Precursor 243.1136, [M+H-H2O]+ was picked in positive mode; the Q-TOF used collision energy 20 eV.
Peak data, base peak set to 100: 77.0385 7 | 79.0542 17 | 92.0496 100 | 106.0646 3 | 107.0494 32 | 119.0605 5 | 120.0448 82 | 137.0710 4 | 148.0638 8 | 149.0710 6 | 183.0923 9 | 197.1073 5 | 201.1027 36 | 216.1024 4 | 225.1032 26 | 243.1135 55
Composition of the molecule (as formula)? C14H16N2O3. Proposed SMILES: Cc1ccnc(C(=O)NC2CC2C2CC2C(=O)O)c1. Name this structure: (1RS,1'RS&,2RS,2'RS&)-2'-(4-methylpyridine-2-amido)-[1,1'-bi(cyclopropane)]-2-carboxylic acid.
